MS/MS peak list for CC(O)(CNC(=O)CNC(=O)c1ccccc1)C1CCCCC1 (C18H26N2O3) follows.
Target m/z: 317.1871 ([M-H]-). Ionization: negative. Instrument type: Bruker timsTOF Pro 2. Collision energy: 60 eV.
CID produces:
above 30% of base peak | 116.0505 [C8H6N-]
5-30% | 143.0603 [C9H7N2-], 134.0616 [C8H8NO-], 132.0467 [C8H6NO-], 120.0455 [C7H6NO-], 113.0369 [C4H5N2O2-], 77.0402 [C6H5-]
below 5% | 160.0400 [C9H6NO2-]
Ion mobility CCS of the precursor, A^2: 174.9
